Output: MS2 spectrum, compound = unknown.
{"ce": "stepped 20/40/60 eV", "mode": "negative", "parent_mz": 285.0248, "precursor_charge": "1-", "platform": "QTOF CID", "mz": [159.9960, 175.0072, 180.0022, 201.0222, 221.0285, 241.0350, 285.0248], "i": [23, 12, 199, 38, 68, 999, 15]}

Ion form [M-H]-; neutral M computed as 285.0248 + 1.0073 = 286.0321.
Note: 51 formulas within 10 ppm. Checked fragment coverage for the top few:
C12H9ClF2N2O2 +0.1 ppm, 100%
C7H6F4N4O4 -1.5 ppm, 100%
C10H5F3N4O3 +2.5 ppm, 100%
The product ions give C12H9ClF2N2O2 and C7H6F4N4O4 the same support; formula: C12H9ClF2N2O2 (+0.1 ppm, RDBE 8).
With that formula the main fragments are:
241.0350 C11H8ClF2N2-, loss of carbon dioxide (CO2)
221.0285 C11H7ClFN2-, loss of CHFO2
201.0222 C11H6ClN2-, loss of CH2F2O2
This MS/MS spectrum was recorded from Cc1nn(-c2cccc(Cl)c2)c(C(F)F)c1C(=O)O, which has the formula C12H9ClF2N2O2.
